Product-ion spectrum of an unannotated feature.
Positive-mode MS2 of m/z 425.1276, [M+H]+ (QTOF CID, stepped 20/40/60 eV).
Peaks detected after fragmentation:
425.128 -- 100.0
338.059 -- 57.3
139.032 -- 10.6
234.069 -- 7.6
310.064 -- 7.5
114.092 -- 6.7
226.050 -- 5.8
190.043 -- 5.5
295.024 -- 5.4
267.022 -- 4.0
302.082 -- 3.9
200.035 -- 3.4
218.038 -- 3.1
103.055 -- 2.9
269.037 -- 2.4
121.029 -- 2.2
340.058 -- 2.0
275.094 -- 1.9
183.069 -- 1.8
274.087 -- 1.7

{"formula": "C23H21ClN2O4", "smiles": "O=C1c2oc3ccccc3c(=O)c2C(c2cccc(Cl)c2)N1CCN1CCOCC1"}
